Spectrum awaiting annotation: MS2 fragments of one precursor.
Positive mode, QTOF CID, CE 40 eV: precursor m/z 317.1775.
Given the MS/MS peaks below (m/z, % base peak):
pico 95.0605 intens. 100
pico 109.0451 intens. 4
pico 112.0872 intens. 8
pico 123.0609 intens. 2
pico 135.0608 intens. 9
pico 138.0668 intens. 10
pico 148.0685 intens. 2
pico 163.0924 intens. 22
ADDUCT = [M+H]+
FORMULA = C17H21FN4O
SMILES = CC1CCc2c(F)cccc2C1NC(=O)NCc1nccn1C
